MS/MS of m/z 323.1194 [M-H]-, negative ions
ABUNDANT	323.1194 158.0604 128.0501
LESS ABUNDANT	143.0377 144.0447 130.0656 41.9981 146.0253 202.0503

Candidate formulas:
C9H15F3N8O2 (-1.0 ppm), C19H17FN2O2 (-2.3 ppm), C12H22F5O2P (-3.3 ppm); 25 CHNOPSFCl formulas within 5 ppm
Formula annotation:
C19H17FN2O2
Formula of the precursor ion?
C19H16FN2O2-
Which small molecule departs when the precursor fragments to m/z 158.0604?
C9H8FNO
Molecular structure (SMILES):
c12cc(OC)ccc1nccc2C(=O)NCCc1ccc(F)cc1
Instrument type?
Orbitrap ID-X
Energy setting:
merged NCE 20/30/60
